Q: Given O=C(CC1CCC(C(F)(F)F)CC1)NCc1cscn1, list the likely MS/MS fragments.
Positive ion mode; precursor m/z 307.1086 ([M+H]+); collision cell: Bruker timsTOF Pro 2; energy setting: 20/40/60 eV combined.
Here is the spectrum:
DOMINANT (above 30% of base peak)	98.0068, 115.0333, 307.1092
INTERMEDIATE (5-30%)	97.0456, 125.0770, 145.0830, 165.0892
